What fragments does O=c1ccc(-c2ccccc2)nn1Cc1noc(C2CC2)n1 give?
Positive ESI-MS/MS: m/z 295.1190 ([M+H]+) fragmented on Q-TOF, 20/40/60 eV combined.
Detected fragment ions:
peak_list <- data.frame(mz = c(77.039, 103.054, 115.055, 128.050, 129.058, 130.065, 157.077, 158.061, 185.072, 199.099, 227.093, 267.125),
  rel = c(13, 12, 31, 25, 12, 42, 13, 33, 21, 45, 13, 100))
CCS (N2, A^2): 169.2
